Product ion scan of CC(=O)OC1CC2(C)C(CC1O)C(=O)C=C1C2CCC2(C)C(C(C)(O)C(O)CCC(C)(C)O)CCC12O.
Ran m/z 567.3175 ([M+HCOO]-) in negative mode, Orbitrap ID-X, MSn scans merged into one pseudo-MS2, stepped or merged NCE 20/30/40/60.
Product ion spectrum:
**> 30 %** 44.9978, 59.0134, 83.0500, 159.1024, 461.2906, 521.3118
**5–30 %** 57.0344, 71.0501, 115.0763, 301.1806, 361.2013, 479.3012, 567.3174
**≤ 5 %** 41.0031, 43.0188, 87.0815, 123.0814, 141.0918, 283.1699, 319.1909
